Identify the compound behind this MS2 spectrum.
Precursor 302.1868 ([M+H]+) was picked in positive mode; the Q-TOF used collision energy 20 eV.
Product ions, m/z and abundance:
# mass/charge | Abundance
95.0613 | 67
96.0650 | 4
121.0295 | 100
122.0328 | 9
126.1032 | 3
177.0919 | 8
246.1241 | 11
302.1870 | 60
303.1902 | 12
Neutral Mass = 301.1790
Fragments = 246.1241 C13H16N3O2+, 177.0919 C11H13O2+, 126.1032 C6H12N3+, 121.0295 C7H5O2+, 95.0613 C5H7N2+
Formula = C17H23N3O2
Rdbe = 8
Groups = amide; benzene ring; imidazole
Smiles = CN(Cc1nccn1C)C(=O)c1ccc(OC(C)(C)C)cc1
